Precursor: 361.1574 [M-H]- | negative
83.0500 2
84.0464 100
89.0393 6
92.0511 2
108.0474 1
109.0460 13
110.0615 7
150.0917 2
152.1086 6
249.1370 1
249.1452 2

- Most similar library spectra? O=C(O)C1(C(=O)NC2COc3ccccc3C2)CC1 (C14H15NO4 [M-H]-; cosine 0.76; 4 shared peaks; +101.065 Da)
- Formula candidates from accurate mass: C19H23FN2O4 (+1.4 ppm), C20H24F2N2S (+5.1 ppm), C12H26N8OS2 (-6.7 ppm); 75 CHNOPSFCl formulas within 10 ppm
- Composition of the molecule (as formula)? C19H23FN2O4
- Structure, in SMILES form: Cc1ccc(CNC(=O)C2CCN(C(=O)C3(C(=O)O)CC3)CC2)cc1F
- Instrument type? Bruker timsTOF Pro 2
- CE: 60 eV
- Collision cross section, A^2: 186.1
